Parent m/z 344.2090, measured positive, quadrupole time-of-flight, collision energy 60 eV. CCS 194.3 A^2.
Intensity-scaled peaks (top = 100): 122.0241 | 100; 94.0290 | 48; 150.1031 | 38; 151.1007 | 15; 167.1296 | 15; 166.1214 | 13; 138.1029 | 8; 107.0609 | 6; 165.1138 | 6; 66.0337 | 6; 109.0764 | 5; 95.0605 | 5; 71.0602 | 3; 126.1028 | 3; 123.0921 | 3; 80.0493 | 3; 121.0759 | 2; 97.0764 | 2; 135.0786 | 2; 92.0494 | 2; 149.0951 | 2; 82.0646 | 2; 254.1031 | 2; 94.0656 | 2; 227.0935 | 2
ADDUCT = [M+H]+
FORMULA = C18H25N5O2
SMILES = c1nc(OC(C)(C)C)ccc1C(=O)NCc1cc(C)nc(N(C)C)n1
